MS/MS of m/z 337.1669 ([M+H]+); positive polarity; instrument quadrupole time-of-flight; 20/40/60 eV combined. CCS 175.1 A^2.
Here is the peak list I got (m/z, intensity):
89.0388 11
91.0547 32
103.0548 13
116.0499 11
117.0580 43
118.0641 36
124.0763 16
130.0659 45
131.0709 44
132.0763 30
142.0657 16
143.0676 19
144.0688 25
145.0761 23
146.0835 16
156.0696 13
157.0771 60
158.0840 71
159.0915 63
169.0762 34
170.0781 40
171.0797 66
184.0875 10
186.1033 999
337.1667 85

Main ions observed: 186.1033 C11H12N3+, 169.0762 C11H9N2+, 159.0915 C10H11N2+, 158.0840 C10H10N2+, 157.0771 C10H9N2+, 130.0659 C9H8N+, 118.0641 C8H8N+, 117.0580 C8H7N+. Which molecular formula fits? C19H20N4O2. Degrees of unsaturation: 12. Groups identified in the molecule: amide; methoxy; aniline nitrogen; benzene ring; pyrazole. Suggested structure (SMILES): COc1cccc(NC(=O)CNc2cc(-n3cccn3)ccc2C)c1.
